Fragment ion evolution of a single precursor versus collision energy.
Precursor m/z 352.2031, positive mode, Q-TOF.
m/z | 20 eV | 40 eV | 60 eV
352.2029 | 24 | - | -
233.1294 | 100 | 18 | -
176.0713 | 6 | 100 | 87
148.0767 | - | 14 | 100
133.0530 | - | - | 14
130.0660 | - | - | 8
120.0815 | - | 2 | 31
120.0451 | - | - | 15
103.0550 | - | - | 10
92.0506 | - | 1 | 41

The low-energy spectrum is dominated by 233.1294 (C13H17N2O2+), the high-energy spectrum by 148.0767 (C9H10NO+).
Q: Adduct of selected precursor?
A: [M+H]+
Q: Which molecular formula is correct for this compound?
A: C21H25N3O2
Q: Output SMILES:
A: CCC(=O)Nc1cccc(C(=O)NCC(C)N2CCc3ccccc32)c1
Q: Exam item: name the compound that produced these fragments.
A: N-[2-(2,3-dihydro-1H-indol-1-yl)propyl]-3-propanamidobenzamide
